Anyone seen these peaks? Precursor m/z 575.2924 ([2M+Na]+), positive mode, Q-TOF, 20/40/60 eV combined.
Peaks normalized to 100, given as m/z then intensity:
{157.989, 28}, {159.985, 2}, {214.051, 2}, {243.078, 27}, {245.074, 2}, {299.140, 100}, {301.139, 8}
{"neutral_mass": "276.1508", "formula": "C12H24N2O3S", "rdbe": "2", "smiles": "C1CC1N(CC)C(=O)NCCS(=O)(=O)C(C)(C)C"}
